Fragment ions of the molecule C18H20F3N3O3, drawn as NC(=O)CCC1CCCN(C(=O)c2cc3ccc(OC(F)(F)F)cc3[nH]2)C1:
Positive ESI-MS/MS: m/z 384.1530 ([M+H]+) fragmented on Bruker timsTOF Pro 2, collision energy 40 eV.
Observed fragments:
abundant: 228.027 [C10H5F3NO2+] | less abundant: 96.082 [C6H10N+], 140.108 [C8H14NO+], 157.135 [C8H17N2O+], 173.022, 200.032 [C9H5F3NO+] | low abundance: 95.086 [C7H11+], 123.082, 138.092 [C8H12NO+], 139.124 [C8H15N2+], 166.087 [C9H12NO2+]
CCS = 190.4
